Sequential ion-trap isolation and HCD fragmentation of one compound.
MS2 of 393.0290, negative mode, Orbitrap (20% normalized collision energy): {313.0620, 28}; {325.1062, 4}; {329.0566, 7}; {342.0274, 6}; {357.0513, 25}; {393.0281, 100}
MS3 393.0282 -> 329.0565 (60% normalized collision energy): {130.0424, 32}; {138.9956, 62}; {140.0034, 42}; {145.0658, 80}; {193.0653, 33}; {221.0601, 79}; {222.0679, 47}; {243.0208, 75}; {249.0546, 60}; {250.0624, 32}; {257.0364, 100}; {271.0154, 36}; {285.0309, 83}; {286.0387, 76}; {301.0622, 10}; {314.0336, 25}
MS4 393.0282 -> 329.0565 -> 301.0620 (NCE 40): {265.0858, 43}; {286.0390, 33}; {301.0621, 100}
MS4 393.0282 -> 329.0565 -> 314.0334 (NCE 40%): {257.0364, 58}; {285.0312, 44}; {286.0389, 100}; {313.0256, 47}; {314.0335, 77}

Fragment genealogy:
C19H15Cl2O5- -(CHClO)-> C18H14ClO4- -(CO)-> C17H14ClO3-
C19H15Cl2O5- -(CHClO)-> C18H14ClO4- -(CH3)-> C17H11ClO4-
1. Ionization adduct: [M-H]-
2. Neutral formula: C19H16Cl2O5
3. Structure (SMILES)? CC=C(C)c1c(Cl)c(O)c(C)c2c1Oc1cc(O)c(Cl)c(C)c1C(=O)O2
4. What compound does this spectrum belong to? Ustin II
